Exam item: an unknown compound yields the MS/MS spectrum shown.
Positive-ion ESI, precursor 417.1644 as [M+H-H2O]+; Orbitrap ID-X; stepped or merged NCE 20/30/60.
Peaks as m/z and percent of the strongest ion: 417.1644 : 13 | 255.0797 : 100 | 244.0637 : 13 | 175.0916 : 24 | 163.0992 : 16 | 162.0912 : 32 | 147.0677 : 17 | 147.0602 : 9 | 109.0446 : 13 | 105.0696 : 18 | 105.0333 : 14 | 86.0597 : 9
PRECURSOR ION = C22H26FN2O3S+
DIAGNOSTIC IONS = 109.0446 = fluorobenzyl; 105.0333 = benzoyl
FORMULA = C22H27FN2O4S
SMILES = CCN(C)C(=O)c1cccc(S(=O)(=O)N2CCC(O)(Cc3ccccc3F)CC2)c1
